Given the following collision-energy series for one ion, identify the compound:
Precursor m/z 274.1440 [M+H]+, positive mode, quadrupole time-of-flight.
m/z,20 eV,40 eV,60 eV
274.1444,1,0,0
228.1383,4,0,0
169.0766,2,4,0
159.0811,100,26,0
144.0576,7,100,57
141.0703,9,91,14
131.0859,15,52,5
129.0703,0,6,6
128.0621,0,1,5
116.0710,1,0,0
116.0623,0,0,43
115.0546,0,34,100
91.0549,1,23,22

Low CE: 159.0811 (C11H11O+) most intense. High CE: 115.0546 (C9H7+) most intense.
1. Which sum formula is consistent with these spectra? C16H19NO3
2. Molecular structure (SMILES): c1cccc(C)c1C1CC1C(=O)NC1(C(=O)O)CCC1
